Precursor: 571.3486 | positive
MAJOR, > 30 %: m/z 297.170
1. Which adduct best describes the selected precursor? [2M+Na]+
2. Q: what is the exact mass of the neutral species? 274.1794
3. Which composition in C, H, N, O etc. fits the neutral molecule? C15H22N4O
4. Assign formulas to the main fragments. 297.170 C15H22N4NaO+
5. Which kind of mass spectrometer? Bruker timsTOF Pro 2
6. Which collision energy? 20 eV
7. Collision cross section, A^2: 242.5
